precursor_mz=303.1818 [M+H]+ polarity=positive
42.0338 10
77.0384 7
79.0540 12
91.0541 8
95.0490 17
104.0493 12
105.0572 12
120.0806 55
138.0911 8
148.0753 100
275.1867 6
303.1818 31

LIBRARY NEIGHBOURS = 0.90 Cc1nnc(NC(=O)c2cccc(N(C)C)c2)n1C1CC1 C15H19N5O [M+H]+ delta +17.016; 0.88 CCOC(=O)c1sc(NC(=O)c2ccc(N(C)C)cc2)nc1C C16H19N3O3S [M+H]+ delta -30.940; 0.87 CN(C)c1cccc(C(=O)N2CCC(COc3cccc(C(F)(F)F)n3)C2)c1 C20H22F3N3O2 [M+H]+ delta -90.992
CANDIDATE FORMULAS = C16H22N4O2 (+0.8 ppm), C16H30OS2 (+2.4 ppm), C14H27N2O3P (-4.7 ppm); 9 CHNOPSFCl formulas within 5 ppm
FORMULA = C16H22N4O2
FRAGMENTS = 148.0753 C9H10NO+; 120.0806 C8H10N+; 105.0572 C7H7N+; 104.0493 C7H6N+; 95.0490 C6H7O+; 91.0541 C7H7+; 79.0540 C6H7+; 42.0338 C2H4N+
SMILES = c1cc(C(=O)N2CC(N3CCNC(=O)C3)C2)cc(N(C)C)c1
INSTRUMENT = Orbitrap ID-X, MSn scans merged into one pseudo-MS2
COLLISION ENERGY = NCE 20/30/40/60 merged
